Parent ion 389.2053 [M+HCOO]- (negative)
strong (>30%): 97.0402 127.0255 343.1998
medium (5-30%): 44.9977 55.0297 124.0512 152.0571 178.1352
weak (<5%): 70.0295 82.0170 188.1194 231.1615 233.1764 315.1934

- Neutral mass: 344.2073
- Proposed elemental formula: C16H24N8O
- Translate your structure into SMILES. Cc1nc(C2CCN(C)CC2)c2n1CCN(C(=O)Cn1cnnn1)C2
- MS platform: Orbitrap ID-X
- Energy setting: NCE 15/20/60 merged
